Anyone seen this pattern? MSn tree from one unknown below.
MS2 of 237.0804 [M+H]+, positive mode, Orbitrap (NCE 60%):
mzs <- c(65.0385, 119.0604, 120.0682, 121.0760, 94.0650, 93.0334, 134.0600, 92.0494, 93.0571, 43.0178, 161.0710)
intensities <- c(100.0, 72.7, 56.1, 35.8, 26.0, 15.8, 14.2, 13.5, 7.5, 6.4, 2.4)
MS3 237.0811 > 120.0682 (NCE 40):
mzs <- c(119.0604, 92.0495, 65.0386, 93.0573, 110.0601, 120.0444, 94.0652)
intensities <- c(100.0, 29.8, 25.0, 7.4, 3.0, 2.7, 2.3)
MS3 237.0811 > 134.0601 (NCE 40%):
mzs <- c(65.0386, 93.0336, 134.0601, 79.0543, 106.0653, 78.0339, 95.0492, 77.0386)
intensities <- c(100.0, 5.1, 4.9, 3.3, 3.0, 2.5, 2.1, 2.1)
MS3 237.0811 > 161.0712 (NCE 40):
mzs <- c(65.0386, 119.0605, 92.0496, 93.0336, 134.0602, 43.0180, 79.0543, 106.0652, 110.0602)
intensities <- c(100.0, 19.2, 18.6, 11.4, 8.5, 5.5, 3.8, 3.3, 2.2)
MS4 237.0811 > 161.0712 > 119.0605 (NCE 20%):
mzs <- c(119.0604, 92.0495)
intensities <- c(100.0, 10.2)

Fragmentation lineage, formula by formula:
C10H13N4OS+ -(C3H5N2OS)-> C7H8N2+
C10H13N4OS+ -(C2H5N3S)-> C8H8NO+
C10H13N4OS+ -(CH4N2S)-> C9H9N2O+ -(C2H2O)-> C7H7N2+
Q: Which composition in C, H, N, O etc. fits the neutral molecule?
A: C10H12N4OS
Q: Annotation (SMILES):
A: CC(=O)Nc1ccc(C=NNC(N)=S)cc1
Q: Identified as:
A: Thiacetazone
